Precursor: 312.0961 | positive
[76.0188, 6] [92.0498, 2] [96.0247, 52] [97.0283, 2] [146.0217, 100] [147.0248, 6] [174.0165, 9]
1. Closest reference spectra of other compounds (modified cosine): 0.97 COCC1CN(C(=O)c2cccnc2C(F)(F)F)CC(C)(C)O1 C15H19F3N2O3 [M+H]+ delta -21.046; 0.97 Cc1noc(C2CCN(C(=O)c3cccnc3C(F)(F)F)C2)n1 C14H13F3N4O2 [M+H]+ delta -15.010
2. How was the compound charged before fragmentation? [M+H]+
3. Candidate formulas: C10H22N3O2PS2 (-0.9 ppm), C14H12F3N3O2 (+2.1 ppm), C11H21NO5S2 (+8.7 ppm); 53 CHNOPSFCl formulas within 10 ppm
4. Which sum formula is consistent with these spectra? C14H12F3N3O2
5. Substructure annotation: amide; methoxy; pyridine; trifluoromethyl
6. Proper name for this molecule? N-(2-methoxy-5-methylpyridin-3-yl)-2-(trifluoromethyl)pyridine-3-carboxamide
7. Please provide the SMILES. O(C)c1ncc(C)cc1NC(=O)c1cccnc1C(F)(F)F
8. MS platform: Bruker timsTOF Pro 2
9. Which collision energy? 60 eV
10. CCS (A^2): 166.4
